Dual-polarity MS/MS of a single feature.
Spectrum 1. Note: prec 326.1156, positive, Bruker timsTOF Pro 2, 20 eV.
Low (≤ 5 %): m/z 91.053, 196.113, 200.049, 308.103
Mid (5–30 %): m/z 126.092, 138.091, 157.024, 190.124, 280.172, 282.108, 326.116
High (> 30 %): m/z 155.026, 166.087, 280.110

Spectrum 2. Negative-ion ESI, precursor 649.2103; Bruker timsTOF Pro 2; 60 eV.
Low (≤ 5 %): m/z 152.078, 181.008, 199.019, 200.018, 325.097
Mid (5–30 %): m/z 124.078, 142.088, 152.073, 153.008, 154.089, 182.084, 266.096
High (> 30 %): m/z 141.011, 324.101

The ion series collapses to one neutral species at 325.1083 from 326.1156 as [M+H]+, 325.1088 from 649.2103 as [2M-H]-.
{"formula": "C16H20ClNO4", "fragments": "from the [M+H]+ precursor, 280.110 C15H19ClNO2+; 190.124 C12H16NO+; 166.087 C9H12NO2+; 155.026 C8H8ClO+; 126.092 C7H12NO+", "smiles": "Cc1cc(Cl)ccc1OCC(=O)NC1CCC(C(=O)O)CC1"}
